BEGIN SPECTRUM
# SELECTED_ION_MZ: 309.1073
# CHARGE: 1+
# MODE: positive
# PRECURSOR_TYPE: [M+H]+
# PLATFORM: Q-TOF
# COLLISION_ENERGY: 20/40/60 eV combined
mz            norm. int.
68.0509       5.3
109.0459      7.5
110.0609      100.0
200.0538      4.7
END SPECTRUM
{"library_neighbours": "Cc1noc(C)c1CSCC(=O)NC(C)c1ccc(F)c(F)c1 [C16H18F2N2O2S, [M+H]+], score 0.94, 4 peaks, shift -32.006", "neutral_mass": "308.0995", "formula": "C15H17FN2O2S", "name": "2-{[(3,5-dimethyl-1,2-oxazol-4-yl)methyl]sulfanyl}-N-[(4-fluorophenyl)methyl]acetamide", "smiles": "Cc1noc(C)c1CSCC(=O)NCc1ccc(F)cc1"}
